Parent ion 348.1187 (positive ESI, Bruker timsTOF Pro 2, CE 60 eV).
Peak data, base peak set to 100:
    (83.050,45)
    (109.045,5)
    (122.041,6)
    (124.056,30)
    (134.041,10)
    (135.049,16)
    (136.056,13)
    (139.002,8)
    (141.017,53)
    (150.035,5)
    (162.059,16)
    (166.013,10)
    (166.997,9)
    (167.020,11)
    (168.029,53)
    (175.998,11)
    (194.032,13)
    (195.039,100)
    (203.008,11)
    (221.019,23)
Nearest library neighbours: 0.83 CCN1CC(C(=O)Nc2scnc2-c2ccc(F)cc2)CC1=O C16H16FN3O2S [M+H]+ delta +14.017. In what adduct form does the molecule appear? [M+H]+. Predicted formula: C17H18FN3O2S. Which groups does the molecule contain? amide; benzene ring; thiazole; aryl fluoride. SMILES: CC1CC1C(=O)NCCC(=O)Nc1scnc1-c1ccc(F)cc1. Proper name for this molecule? N-[4-(4-fluorophenyl)-1,3-thiazol-5-yl]-3-[(2-methylcyclopropyl)formamido]propanamide.
